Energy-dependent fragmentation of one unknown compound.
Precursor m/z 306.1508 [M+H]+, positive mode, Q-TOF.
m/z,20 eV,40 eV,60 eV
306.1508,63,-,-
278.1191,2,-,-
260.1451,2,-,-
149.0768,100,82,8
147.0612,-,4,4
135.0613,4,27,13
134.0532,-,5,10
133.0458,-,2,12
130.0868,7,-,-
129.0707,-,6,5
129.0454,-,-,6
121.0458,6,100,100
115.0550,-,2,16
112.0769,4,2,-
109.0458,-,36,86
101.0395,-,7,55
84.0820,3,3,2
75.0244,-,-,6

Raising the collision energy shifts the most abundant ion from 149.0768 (C10H10F+) to 121.0458 (C8H6F+).
Question: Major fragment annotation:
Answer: 149.0768 C10H10F+, 135.0613 C9H8F+, 134.0532 C9H7F+, 133.0458 C9H6F+, 121.0458 C8H6F+, 109.0458 C7H6F+
Question: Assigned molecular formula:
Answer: C17H20FNO3
Question: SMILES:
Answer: CC1(C(=O)O)CCN(C(=O)C2(c3ccc(F)cc3)CCC2)C1
